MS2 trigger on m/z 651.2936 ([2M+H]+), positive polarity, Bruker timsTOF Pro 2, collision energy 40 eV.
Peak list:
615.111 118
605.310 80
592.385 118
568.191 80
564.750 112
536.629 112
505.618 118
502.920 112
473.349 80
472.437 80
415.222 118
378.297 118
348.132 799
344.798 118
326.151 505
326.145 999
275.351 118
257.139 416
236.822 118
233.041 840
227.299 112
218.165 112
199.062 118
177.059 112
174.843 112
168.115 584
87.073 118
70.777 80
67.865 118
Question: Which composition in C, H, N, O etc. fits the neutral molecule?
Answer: C18H19N3O3
Question: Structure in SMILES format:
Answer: O=C(Cc1coc2ccccc12)N1CCCCCC1c1ncon1
